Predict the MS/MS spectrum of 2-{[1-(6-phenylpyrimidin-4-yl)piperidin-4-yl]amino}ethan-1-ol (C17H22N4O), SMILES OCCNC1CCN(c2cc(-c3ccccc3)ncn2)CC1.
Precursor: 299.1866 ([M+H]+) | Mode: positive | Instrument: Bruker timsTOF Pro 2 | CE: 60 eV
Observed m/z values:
104.0506 11
128.0507 17
130.0659 14
140.0504 7
155.0619 6
156.0694 11
157.0771 22
184.0878 100
